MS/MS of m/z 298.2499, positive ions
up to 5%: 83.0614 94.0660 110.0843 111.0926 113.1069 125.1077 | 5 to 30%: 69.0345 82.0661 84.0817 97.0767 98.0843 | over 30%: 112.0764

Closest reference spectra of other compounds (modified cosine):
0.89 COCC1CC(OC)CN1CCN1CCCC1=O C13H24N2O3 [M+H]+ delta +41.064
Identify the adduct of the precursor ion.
[M+H]+
Calc. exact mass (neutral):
297.2416
Write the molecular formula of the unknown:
C16H31N3O2
For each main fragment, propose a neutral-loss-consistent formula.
112.0764 C6H10NO+, 98.0843 C5H10N2+, 97.0767 C5H9N2+, 84.0817 C5H10N+, 69.0345 C4H5O+
Structure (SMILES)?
CC(C)(C)C(O)CN1CCN(CCN2CCCC2=O)CC1
MS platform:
Bruker timsTOF Pro 2
CE:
60 eV
